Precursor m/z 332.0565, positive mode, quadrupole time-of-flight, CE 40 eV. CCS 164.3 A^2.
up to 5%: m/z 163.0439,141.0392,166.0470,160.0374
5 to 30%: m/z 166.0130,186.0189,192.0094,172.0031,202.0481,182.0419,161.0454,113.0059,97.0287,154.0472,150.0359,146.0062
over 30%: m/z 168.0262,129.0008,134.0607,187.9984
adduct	[M+H]+
formula	C14H12F3NO3S
smiles	Cc1occc1S(=O)CC(=O)Nc1ccccc1C(F)(F)F
